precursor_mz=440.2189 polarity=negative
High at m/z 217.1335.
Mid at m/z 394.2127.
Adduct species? [M+HCOO]-. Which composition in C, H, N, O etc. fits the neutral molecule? C23H29N3O3. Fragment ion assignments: 394.2127 C23H28N3O3-, 217.1335 C13H17N2O-. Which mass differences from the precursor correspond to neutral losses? CH2O2 (formic acid from the adduct) to 394.2127. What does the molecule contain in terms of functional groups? amide, methoxy, urea, benzene ring, piperidine. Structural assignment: COc1cc(C)ccc1CNC(=O)N1CCC(C(=O)NCc2ccccc2)CC1. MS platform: Bruker timsTOF Pro 2. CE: stepped 20/40/60 eV. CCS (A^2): 208.3.
